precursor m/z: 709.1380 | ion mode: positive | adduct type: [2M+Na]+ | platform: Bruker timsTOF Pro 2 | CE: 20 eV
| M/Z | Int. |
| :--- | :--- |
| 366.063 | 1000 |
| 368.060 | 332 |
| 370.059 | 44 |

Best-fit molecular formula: C16H19Cl2NO3.
